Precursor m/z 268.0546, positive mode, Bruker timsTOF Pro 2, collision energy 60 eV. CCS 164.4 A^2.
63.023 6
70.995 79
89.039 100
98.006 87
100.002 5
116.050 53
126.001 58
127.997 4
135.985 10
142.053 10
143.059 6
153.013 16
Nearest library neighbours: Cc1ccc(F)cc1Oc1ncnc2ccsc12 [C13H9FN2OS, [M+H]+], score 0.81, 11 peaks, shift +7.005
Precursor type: [M+H]+
If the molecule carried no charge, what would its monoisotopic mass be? 267.0466
Formula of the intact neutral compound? C14H9N3OS
Can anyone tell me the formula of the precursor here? C14H10N3OS+
Groups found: nitrile, benzene ring, thiophene, pyrimidine
Elucidated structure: Cc1cc(C#N)ccc1Oc1ncnc2ccsc12
Q: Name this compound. 3-methyl-4-{thieno[3,2-d]pyrimidin-4-yloxy}benzonitrile
